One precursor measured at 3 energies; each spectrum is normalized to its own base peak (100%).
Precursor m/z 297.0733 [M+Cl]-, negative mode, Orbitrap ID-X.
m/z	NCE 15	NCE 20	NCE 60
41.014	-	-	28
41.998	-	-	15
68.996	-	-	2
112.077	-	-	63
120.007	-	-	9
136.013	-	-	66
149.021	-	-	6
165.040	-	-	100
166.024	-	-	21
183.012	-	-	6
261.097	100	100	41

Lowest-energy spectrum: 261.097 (C10H12F3N4O-) on top. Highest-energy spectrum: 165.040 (C4H4F3N4-) on top.
Fragments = 261.097 C10H12F3N4O-; 165.040 C4H4F3N4-; 136.013 C3HF3N3-; 112.077 C6H10NO-; 41.998 CNO-
Formula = C10H13F3N4O
Smiles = O=C(NCc1nc(C(F)(F)F)n[nH]1)C1CCCC1
